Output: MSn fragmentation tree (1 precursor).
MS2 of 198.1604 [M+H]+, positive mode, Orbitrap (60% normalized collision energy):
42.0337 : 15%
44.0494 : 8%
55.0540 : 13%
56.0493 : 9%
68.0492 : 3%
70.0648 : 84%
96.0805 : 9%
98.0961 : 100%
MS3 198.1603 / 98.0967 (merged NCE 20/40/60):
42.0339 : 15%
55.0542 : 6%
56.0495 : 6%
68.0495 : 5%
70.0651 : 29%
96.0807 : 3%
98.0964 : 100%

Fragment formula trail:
C10H20N3O+, minus C4H8N2O gives C6H12N+
1. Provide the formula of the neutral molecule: C10H19N3O
2. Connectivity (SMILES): CN1CCCC(N2CCNCC2=O)C1
